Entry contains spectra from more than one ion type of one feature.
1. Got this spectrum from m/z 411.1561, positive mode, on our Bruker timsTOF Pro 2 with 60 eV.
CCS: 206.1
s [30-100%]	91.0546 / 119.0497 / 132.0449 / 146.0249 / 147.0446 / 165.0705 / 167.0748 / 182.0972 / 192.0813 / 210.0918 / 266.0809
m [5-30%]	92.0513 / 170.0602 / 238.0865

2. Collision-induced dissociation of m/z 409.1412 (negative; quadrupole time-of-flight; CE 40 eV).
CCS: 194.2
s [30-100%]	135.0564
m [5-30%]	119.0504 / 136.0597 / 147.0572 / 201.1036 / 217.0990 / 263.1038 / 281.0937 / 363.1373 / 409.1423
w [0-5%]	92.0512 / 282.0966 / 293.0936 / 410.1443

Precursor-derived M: 410.1488 from 411.1561 as [M+H]+; 410.1485 from 409.1412 as [M-H]-.
- Composition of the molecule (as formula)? C22H22N2O6
- Annotate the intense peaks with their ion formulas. from the [M+H]+ precursor, 167.0748 C12H9N+; 147.0446 C9H7O2+; 132.0449 C8H6NO+; 119.0497 C8H7O+; 91.0546 C7H7+
- SMILES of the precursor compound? O=C(Nc1cccc(C(=O)N2CCC(O)(C(=O)O)CC2)c1)C1Cc2ccccc2O1
